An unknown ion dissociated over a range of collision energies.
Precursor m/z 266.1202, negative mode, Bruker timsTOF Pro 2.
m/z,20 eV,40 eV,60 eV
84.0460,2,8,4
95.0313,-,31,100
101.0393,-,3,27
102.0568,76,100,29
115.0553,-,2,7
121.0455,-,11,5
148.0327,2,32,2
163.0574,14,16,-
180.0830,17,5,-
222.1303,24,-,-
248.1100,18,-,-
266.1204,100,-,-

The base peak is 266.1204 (C14H17FNO3-) when the collision energy is low and 95.0313 (C6H4F-) when it is high.
1. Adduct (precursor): [M-H]-
2. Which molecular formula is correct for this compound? C14H18FNO3
3. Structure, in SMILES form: CC(CC(=O)NCCCC(=O)O)c1ccc(F)cc1
